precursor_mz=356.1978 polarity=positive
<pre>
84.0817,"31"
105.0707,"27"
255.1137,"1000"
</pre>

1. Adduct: [M+H]+
2. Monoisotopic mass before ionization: 355.1896
3. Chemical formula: C20H25N3O3
4. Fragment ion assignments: 255.1137 C15H15N2O2+; 84.0817 C5H10N+
5. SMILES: Cc1cccc(Oc2cc(CNC(=O)N3CCC(C)(O)C3)ccn2)c1C
6. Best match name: N-{[2-(2,3-dimethylphenoxy)pyridin-4-yl]methyl}-3-hydroxy-3-methylpyrrolidine-1-carboxamide
7. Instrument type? Bruker timsTOF Pro 2
8. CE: 40 eV
9. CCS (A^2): 188.2
